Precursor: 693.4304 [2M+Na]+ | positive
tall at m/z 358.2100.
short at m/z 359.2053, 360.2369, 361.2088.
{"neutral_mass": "335.2209", "formula": "C18H29N3O3", "rdbe": "6", "instrument": "Bruker timsTOF Pro 2", "collision_energy": "40 eV", "ccs": "257.7"}
